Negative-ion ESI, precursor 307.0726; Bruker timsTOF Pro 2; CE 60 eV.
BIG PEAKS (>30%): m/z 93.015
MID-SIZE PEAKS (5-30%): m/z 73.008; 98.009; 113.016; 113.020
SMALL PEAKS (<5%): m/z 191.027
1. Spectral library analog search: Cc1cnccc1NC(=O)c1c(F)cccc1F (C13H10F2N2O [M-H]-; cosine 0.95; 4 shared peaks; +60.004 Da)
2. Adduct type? [M-H]-
3. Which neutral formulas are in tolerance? C15H14F2N2OS (+1.3 ppm), C10H9F5N6 (-3.3 ppm), C15H17O5P (-4.8 ppm); 68 CHNOPSFCl formulas within 10 ppm
4. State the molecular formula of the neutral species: C15H14F2N2OS
5. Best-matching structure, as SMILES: Cc1csc(C(NC(=O)c2cccc(F)c2F)C2CC2)n1
